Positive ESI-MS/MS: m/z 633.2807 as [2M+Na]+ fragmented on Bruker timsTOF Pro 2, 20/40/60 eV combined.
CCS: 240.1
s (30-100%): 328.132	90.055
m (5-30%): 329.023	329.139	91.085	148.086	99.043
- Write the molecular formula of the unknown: C17H23NO2S
- Canonical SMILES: Cc1cccc(C2C(C)CN2S(=O)(=O)CC2CC23CC3)c1
